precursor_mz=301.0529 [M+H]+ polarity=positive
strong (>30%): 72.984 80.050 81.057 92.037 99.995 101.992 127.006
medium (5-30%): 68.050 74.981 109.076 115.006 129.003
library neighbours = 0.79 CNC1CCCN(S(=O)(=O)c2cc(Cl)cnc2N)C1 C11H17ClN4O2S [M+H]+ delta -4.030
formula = C11H13ClN4O2S
fragments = 127.006 C5H4ClN2+; 92.037 C5H4N2+; 80.050 C5H6N+
rdbe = 7
smiles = Nc1ncc(Cl)cc1S(=O)(=O)NCCn1cccc1
instrument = Bruker timsTOF Pro 2
collision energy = 60 eV
ccs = 159.3
